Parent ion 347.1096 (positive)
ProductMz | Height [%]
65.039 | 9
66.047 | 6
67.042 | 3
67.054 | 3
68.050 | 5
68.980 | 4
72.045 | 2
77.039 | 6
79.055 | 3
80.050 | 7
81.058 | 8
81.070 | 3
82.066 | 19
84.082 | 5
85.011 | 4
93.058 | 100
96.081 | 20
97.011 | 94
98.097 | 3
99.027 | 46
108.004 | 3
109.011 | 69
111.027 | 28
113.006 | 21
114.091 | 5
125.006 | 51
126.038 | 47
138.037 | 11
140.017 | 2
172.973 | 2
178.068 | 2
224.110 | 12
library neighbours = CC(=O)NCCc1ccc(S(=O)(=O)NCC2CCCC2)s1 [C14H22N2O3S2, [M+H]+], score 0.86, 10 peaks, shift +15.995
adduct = [M+H]+
neutral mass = 346.1021
candidate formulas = C14H22N2O4S2 (+0.6 ppm), C14H14N6O5 (-0.7 ppm), C10H21F2N4O3PS (-4.9 ppm), C9H15ClF4N8 (-6.1 ppm), C10H24ClN4O3PS (+8.1 ppm); 92 CHNOPSFCl formulas within 10 ppm
formula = C14H22N2O4S2
precursor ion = C14H23N2O4S2+
rdbe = 5
groups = amide; alcohol; sulfonamide; pyrrolidine; thiophene
smiles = CC1CN(S(=O)(=O)c2ccc(CCNC(C)=O)s2)CC1CO
name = N-[2-(5-{[(3S,4S)-3-(hydroxymethyl)-4-methylpyrrolidin-1-yl]sulfonyl}thiophen-2-yl)ethyl]acetamide
instrument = Bruker timsTOF Pro 2
collision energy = 60 eV
ccs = 168.8
